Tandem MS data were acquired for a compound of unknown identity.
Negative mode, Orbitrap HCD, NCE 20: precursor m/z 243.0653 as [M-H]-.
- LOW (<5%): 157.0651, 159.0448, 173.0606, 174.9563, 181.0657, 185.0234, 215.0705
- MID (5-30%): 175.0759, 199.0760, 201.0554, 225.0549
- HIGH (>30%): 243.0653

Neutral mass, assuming [M-H]-: 243.0653 + 1.0073 = 244.0726 Da.
Within 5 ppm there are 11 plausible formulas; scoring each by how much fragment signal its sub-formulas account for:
C8H13N4O3P +0.2 ppm, 53%
C9H13ClN4O2 -0.5 ppm, 49%
C6H16N2O6S -1.4 ppm, 70%
C14H12O4 -4.0 ppm, 96%
C14H12O4 is favoured by the fragmentation data (-4.0 ppm; RDBE 9).
Assigned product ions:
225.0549 C14H9O3-, loss of water (H2O)
199.0760 C13H11O2-, loss of CO2
181.0657 C13H9O-, loss of CH2O3
Predicted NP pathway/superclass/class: Shikimates and Phenylpropanoids / Stilbenoids
Has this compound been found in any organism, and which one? Veratrum grandiflorum, Morus alba, Milicia excelsa, Maclura pomifera and others
The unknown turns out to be Oxyresveratrol; its formula is C14H12O4 and its SMILES is Oc1cc(O)cc(C=Cc2ccc(O)cc2O)c1.
The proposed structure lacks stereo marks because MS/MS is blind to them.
